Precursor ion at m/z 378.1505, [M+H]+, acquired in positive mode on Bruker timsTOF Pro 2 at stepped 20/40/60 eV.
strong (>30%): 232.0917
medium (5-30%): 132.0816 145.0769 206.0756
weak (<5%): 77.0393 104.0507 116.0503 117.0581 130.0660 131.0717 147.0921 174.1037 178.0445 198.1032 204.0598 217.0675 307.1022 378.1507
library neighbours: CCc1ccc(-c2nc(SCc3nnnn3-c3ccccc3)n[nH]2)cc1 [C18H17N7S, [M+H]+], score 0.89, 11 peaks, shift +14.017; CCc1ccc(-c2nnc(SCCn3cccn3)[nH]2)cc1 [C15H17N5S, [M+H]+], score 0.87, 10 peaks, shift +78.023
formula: C19H19N7S
groups: thioether; benzene ring
smiles: CCc1ccc(-c2nnc(SC(C)c3nnnn3-c3ccccc3)[nH]2)cc1
name: 5-(1-{[5-(4-ethylphenyl)-4H-1,2,4-triazol-3-yl]sulfanyl}ethyl)-1-phenyl-1H-1,2,3,4-tetrazole
